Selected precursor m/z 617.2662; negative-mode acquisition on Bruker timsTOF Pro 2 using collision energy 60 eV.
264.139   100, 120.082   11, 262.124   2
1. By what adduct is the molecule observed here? [2M-H]-
2. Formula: C19H19NO3
3. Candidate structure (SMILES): CC(C(=O)O)c1cccc(NC(=O)c2ccc3c(c2)CCC3)c1
